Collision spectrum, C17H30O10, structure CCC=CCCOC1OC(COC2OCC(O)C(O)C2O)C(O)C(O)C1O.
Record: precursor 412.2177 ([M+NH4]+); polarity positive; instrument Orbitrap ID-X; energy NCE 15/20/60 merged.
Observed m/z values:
intense | 295.1027	263.1490	259.0814	163.0602	145.0496	133.0495	127.0389	115.0389	97.0282	85.0281	73.0281	69.0332
moderate | 412.2165	277.0924	241.0710	233.1384	223.0607	61.0281	57.0333	45.0334
